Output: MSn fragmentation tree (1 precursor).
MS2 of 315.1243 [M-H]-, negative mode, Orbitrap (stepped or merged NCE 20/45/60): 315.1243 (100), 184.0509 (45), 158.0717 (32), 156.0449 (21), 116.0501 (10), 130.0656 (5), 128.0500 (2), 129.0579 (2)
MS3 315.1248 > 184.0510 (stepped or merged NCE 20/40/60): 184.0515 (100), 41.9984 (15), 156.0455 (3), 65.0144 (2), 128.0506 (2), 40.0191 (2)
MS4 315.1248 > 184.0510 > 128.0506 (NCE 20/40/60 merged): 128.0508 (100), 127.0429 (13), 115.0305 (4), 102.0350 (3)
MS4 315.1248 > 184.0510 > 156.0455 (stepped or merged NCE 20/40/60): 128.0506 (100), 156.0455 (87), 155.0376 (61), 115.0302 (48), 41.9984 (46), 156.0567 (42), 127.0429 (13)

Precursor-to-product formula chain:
C19H15N4O- -(C9H9N)-> C10H6N3O- -(CN2O)-> C9H6N-
C19H15N4O- -(C9H9N)-> C10H6N3O- -(N2)-> C10H6NO-
- Proposed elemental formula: C19H16N4O
- Inferred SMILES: c1cc(NC(=O)Cn2ccc3ccccc32)ccc1-c1ccn[nH]1
